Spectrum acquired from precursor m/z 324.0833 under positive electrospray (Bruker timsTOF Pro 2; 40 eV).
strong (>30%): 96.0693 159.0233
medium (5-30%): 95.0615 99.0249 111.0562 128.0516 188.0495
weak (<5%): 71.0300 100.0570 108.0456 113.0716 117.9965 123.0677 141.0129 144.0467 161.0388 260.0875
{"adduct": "[M+H]+", "neutral_mass": "323.0751", "precursor_ion": "C11H16F2N3O4S+", "fragments": "96.0693 C5H8N2+", "formula": "C11H15F2N3O4S", "rdbe": "5", "groups": "carboxylic acid, sulfonamide, piperidine, pyrazole", "smiles": "Cc1nn(C)cc1S(=O)(=O)N1CCC(F)(F)C(C(=O)O)C1"}
